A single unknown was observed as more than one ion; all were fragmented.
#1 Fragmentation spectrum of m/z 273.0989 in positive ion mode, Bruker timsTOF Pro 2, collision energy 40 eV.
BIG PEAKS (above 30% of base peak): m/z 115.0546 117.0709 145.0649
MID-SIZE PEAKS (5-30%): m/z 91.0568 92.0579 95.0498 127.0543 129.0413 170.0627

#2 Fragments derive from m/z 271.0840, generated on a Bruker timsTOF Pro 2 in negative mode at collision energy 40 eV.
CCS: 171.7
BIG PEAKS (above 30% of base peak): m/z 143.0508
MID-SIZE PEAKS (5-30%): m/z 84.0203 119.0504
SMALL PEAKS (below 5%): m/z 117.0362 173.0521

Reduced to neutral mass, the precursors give 272.0916 from 273.0989 as [M+H]+; 272.0913 from 271.0840 as [M-H]-.
1. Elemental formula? C13H12N4O3
2. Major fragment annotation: from the [M+H]+ precursor, 145.0649 C10H9O+; 129.0413 C3H5N4O2+; 127.0543 C10H7+; 117.0709 C9H9+; 115.0546 C9H7+
3. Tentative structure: CC(NC(=O)c1nc(=O)[nH][nH]1)c1cc2ccccc2o1
